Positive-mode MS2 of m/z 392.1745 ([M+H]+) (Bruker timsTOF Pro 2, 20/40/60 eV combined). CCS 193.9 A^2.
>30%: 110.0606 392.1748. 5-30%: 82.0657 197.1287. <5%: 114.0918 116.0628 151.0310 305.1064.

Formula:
C20H26ClN3O3
Can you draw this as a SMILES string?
O=C1CC(NC(=O)C2(c3cccc(Cl)c3)CC2)CN1CCN1CCOCC1
